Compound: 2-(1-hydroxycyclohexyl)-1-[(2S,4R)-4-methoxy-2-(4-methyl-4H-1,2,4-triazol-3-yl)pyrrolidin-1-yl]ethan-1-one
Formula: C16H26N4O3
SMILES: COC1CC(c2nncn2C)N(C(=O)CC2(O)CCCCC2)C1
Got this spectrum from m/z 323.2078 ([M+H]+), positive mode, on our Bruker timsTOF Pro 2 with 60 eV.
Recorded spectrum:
68.050[19] C4H6N+; 77.038[2]; 79.055[5] C6H7+; 81.070[7] C6H9+; 84.056[100] C3H6N3+; 93.070[4] C7H9+; 94.029[2] C5H4NO+; 95.086[18] C7H11+; 100.076[29] C5H10NO+; 123.080[4] C8H11O+; 172.113[2]
CCS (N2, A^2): 175.1
